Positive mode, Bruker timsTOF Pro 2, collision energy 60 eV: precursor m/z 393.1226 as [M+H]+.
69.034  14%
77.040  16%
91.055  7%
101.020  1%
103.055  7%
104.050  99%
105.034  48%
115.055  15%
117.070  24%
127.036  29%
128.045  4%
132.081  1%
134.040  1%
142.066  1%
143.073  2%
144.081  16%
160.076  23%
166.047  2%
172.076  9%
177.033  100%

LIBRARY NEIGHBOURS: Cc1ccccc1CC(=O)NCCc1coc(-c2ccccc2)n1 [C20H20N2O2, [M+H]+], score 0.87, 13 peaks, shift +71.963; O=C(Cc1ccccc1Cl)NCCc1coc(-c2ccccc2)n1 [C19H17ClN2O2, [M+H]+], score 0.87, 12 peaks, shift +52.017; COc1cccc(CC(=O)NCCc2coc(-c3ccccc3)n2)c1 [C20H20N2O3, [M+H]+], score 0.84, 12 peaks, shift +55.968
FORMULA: C20H16F4N2O2
SMILES: c1ccc(-c2nc(CCNC(=O)Cc3ccc(F)cc3C(F)(F)F)co2)cc1
NAME: 2-[4-fluoro-2-(trifluoromethyl)phenyl]-N-[2-(2-phenyl-1,3-oxazol-4-yl)ethyl]acetamide
